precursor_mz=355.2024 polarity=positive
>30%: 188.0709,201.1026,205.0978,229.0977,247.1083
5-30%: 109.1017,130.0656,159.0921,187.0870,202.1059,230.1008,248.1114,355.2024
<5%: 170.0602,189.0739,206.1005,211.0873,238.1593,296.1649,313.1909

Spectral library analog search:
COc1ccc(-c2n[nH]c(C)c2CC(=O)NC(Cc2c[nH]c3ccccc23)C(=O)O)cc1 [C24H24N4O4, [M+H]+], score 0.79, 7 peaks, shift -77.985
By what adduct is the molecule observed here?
[M+H]+
What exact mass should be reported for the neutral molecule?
354.1943
Give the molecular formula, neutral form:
C21H26N2O3
Diagnostic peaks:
159.0921 = tryptophan immonium; 130.0656 = indolylmethyl (quinolinium)
Functional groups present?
ester; amide; benzene ring; indole
SMILES:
CC(=O)NC(Cc1c[nH]c2ccccc12)C(=O)OCC1CC2CCC1C2
Which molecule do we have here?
{bicyclo[2.2.1]heptan-2-yl}methyl 2-acetamido-3-(1H-indol-3-yl)propanoate
Which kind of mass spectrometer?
Bruker timsTOF Pro 2
Which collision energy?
20 eV
CCS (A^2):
189.7
